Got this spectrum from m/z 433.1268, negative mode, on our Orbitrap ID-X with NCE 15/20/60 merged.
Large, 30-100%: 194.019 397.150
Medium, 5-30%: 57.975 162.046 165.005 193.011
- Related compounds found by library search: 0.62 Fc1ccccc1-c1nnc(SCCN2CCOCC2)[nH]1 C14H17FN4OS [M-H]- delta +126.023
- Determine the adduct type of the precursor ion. [M+Cl]-
- Give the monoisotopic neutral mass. 398.1577
- Assigned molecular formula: C21H23FN4OS
- Which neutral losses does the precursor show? ClH (hydrogen chloride) to 397.150
- What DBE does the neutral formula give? 12
- What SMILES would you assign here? c1ccccc1CCC(C)NC(=O)C(C)Sc1n[nH]c(-c2ccccc2F)n1
